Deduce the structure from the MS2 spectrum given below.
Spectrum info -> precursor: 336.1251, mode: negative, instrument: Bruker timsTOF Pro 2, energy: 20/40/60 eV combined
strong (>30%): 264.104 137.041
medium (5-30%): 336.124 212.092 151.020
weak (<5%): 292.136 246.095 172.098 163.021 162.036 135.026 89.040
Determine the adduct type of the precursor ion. [M-H]-
neutral_monoisotopic_mass: 337.1326
Which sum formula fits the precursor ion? C17H19FNO5-
Peak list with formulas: 264.104 C14H15FNO3-, 212.092 C10H14NO4-, 151.020 C8H4FO2-, 137.041 C8H6FO-, 135.026 C8H4FO-
The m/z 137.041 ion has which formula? C8H6FO-
Which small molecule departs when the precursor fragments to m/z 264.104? C3H4O2
Formula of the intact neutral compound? C17H20FNO5
RDB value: 8
Functional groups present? carboxylic acid, amide, benzene ring, aryl fluoride
What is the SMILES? O=C(O)CCN(CC1CCCO1)C(=O)C1Cc2cccc(F)c2O1
What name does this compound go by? 3-[1-(7-fluoro-2,3-dihydro-1-benzofuran-2-yl)-N-[(oxolan-2-yl)methyl]formamido]propanoic acid
